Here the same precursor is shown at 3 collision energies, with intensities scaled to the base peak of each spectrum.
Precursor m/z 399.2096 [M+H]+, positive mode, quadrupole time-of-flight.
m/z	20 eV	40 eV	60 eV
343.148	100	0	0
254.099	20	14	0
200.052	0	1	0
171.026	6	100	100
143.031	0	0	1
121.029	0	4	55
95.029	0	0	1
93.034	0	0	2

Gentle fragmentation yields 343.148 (C16H21F2N2O4+) as the main ion, while stronger fragmentation makes 171.026 (C8H5F2O2+) the main ion.
- Formula: C20H28F2N2O4
- Which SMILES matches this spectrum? CN(CC(=O)OC(C)(C)C)C1CCN(C(=O)c2ccc(OC(F)F)cc2)CC1
